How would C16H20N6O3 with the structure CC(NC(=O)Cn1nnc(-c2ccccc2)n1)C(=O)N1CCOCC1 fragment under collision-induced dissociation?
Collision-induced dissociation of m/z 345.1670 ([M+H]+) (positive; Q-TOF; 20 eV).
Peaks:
88.0757[25%]
114.0916[10%]
149.0714[9%]
169.0972[8%]
174.1032[63%]
185.0925[8%]
202.0980[100%]
230.0927[38%]
